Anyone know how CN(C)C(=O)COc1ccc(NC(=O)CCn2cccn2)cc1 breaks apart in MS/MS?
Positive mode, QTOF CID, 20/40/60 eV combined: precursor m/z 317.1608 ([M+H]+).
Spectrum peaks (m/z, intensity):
strong (>30%): 123.056 [C6H7N2O+] 249.124 [C13H17N2O3+]
medium (5-30%): 69.045 [C3H5N2+] 87.068 108.045 [C6H6NO+] 109.052 122.060 [C7H8NO+] 163.063 176.071 [C10H10NO2+] 231.114 [C13H15N2O2+] 317.161 [C16H21N4O3+]
weak (<5%): 86.060 [C4H8NO+] 94.065 [C6H8N+] 146.061 [C9H8NO+] 204.067 [C11H10NO3+]
CCS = 182.5
